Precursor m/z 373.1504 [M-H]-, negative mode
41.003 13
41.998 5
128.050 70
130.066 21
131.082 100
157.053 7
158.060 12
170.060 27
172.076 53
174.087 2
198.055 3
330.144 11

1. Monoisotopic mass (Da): 374.1590
2. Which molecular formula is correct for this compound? C18H22N4O5
3. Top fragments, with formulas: 172.076 C11H10NO-, 131.082 C5H11N2O2-, 128.050 C9H6N-
4. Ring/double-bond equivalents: 10
5. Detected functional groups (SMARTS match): carboxylic acid; amide; ketone; urea; benzene ring; indole
6. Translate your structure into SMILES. CC(=O)c1cn(CC(=O)NC(CCCNC(N)=O)C(=O)O)c2ccccc12
7. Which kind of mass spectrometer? Orbitrap ID-X, MSn scans merged into one pseudo-MS2
8. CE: merged NCE 20/30/40/60
